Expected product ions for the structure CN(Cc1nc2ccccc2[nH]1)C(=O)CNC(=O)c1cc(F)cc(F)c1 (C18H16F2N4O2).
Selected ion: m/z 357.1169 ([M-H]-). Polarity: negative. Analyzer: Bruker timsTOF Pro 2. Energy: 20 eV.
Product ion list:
MID (5-30%)	227.0647 [C10H9F2N2O2-]
HIGH (30-100%)	357.1176 [C18H15F2N4O2-] 160.0881 [C9H10N3-] 196.0217 [C9H4F2NO2-]
